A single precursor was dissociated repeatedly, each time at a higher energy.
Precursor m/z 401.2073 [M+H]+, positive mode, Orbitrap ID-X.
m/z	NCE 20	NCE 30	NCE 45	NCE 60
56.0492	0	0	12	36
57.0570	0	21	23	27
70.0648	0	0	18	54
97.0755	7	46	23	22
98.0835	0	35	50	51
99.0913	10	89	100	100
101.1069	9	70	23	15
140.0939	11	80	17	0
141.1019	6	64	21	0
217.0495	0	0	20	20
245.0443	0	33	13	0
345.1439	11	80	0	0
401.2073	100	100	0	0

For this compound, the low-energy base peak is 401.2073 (C22H29N2O5+) and the high-energy base peak is 99.0913 (C5H11N2+).
1. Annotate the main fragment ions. 345.1439 C18H21N2O5+, 245.0443 C13H9O5+, 217.0495 C12H9O4+, 141.1019 C7H13N2O+, 140.0939 C7H12N2O+, 101.1069 C5H13N2+, 99.0913 C5H11N2+, 98.0835 C5H10N2+
2. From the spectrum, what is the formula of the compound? C22H28N2O5
3. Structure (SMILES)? CC1(C)CCc2c(cc(OCC(=O)N3CCN(C)CC3)c3c(C)cc(=O)oc23)O1
4. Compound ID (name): 4,8,8-trimethyl-5-[2-(4-methyl-1-piperazinyl)-2-oxoethoxy]-9,10-dihydro-2H,8H-pyrano[2,3-f]chromen-2-one
